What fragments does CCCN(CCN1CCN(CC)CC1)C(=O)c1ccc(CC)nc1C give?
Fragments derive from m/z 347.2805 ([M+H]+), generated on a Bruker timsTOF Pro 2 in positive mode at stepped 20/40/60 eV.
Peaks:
233.1658 100,
191.1191 30,
347.2814 29,
148.0769 20,
120.0817 12,
93.0707 4
Ion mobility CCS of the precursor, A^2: 192.3
